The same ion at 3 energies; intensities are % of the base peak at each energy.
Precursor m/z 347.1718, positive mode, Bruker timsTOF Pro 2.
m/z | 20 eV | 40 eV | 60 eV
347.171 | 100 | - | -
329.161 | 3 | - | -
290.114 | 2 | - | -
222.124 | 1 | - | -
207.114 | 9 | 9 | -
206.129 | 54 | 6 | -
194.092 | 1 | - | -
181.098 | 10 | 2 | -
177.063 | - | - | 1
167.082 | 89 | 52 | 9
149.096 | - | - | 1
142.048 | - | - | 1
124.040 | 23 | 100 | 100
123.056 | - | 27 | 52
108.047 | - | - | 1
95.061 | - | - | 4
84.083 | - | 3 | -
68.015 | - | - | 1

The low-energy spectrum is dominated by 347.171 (C17H23N4O4+), the high-energy spectrum by 124.040 (C6H6NO2+).
1. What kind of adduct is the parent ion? [M+H]+
2. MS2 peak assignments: 206.129 C11H16N3O+; 181.098 C9H13N2O2+; 167.082 C8H11N2O2+; 124.040 C6H6NO2+; 123.056 C6H7N2O+
3. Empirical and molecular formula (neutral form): C17H22N4O4
4. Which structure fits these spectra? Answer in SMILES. CCc1ocnc1C(=O)N1CCN(C(=O)c2ncoc2CC)C(C)C1
